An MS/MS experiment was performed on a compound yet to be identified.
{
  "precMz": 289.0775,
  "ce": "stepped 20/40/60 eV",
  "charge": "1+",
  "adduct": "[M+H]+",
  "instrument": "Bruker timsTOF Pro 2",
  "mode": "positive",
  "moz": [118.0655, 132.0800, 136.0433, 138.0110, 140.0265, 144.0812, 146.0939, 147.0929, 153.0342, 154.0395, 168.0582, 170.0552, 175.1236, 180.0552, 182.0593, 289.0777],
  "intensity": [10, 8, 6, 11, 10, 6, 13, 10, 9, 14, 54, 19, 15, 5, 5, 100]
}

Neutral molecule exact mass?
288.0699
Any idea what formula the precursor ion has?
C12H18ClN2O2S+
Which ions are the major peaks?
175.1236 C11H15N2+, 168.0582 C9H11ClN+, 138.0110 C7H5ClN+
Looking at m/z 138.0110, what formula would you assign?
C7H5ClN+
Fragment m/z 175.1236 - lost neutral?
CH3ClO2S
Formula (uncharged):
C12H17ClN2O2S
Ring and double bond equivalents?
5
functional_groups:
aniline nitrogen; sulfonamide; benzene ring; aryl chloride
In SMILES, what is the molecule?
CS(=O)(=O)N1CCCN(c2ccccc2Cl)CC1
